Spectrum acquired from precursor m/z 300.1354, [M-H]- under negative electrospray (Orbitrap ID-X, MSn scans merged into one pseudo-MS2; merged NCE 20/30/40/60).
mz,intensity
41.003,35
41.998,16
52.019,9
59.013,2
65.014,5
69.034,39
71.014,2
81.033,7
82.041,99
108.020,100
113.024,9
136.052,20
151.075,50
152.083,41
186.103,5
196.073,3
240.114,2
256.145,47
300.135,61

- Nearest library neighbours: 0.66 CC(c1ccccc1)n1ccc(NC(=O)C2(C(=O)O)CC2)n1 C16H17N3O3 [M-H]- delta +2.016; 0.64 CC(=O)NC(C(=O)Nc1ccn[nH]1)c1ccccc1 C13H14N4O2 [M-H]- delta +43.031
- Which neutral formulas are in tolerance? C16H19N3O3 (+0.1 ppm), C8H21ClFN7O2 (-0.8 ppm), C8H23N5O5S (+2.3 ppm), C11H20ClN7O (+3.0 ppm), C13H20FN3O4 (-3.7 ppm); 14 CHNOPSFCl formulas within 5 ppm
- Which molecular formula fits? C16H19N3O3
- Proposed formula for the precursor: C16H18N3O3-
- Annotate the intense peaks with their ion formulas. 256.145 C15H18N3O-, 152.083 C7H10N3O-, 151.075 C7H9N3O-, 108.020 C4H2N3O-, 82.041 C3H4N3-
- What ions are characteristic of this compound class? 41.998 = cyanate
- Which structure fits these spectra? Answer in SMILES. Cc1ccccc1Cn1ccc(NC(=O)CCCC(=O)O)n1
